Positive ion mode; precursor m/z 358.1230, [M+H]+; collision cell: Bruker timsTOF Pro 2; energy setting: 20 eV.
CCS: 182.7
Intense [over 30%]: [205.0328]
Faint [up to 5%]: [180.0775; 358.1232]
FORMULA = C18H19N3O3S
FRAGMENTS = 205.0328 C11H9O2S+
SMILES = COc1ccc2sc(C(=O)N3CCCCC3c3ncon3)c(C)c2c1
